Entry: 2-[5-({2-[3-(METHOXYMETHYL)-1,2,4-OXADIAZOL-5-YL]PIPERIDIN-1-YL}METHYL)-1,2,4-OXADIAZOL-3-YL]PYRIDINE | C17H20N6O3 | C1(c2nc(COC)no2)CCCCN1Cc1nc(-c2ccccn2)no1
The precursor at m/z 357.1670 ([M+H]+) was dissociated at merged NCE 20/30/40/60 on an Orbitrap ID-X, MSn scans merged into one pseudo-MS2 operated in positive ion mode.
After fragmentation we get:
Strong, >30% at m/z 96.0807 [C6H10N+].
Medium, 5-30% at m/z 41.0386 [C3H5+],45.0335 [C2H5O+],56.0130,68.0494 [C4H6N+],80.0494 [C5H6N+],81.0572 [C5H7N+],99.0553 [C4H7N2O+],128.1070,139.0865 [C7H11N2O+],210.1239 [C10H16N3O2+],243.1240 [C13H15N4O+].
